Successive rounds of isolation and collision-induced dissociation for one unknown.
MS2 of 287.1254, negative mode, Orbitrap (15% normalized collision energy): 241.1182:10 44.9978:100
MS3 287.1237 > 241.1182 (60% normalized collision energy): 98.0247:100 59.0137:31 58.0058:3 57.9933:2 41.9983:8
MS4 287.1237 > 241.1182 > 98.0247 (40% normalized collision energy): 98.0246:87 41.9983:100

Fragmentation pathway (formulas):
C12H19N2O6- -(CH2O2)-> C11H17N2O4- -(C7H13NO2)-> C4H4NO2-
{"adduct": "[M+HCOO]-", "formula": "C11H18N2O4", "smiles": "O=C1CCC(=O)N1CCCCCN(O)C(C)=O", "name": "UNII-73HDP58ZFK"}
